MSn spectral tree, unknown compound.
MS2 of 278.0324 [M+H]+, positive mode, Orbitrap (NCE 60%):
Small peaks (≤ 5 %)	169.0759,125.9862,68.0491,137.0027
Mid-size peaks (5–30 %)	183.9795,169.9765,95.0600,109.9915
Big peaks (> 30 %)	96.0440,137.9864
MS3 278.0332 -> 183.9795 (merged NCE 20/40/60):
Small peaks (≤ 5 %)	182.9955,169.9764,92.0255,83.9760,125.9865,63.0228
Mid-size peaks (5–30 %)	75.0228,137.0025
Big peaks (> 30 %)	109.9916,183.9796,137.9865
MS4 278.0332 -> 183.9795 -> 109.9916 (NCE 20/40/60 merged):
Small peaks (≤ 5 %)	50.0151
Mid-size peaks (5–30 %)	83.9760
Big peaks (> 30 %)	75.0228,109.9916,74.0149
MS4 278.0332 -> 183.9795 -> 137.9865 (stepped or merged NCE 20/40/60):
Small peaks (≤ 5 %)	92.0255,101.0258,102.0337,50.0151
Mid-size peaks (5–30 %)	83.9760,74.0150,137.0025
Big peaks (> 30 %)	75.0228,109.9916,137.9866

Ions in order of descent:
C12H9ClN3O3+ -(C5H6N2)-> C7H3ClNO3+ -(CNO3)-> C6H3Cl+
C12H9ClN3O3+ -(C5H6N2)-> C7H3ClNO3+ -(NO2)-> C7H3ClO+
Give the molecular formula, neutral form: C12H8ClN3O3
Connectivity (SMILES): O=C(Nc1ccncc1)c1cc([N+](=O)[O-])ccc1Cl
